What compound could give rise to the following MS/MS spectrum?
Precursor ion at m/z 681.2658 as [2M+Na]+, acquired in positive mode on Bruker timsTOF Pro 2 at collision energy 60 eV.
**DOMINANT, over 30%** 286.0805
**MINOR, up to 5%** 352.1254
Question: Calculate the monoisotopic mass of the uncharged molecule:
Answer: 329.1376
Question: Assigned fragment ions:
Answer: 286.0805 C12H13N3NaO4+
Question: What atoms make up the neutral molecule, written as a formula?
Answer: C17H19N3O4
Question: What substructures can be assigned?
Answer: amide, imide
Question: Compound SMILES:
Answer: Cc1cc(CN(C)C(=O)CN2C(=O)C3C4C=CC(C4)C3C2=O)no1
Question: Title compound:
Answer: 2-{3,5-dioxo-4-azatricyclo[5.2.1.0,2,6]dec-8-en-4-yl}-N-methyl-N-[(5-methyl-1,2-oxazol-3-yl)methyl]acetamide
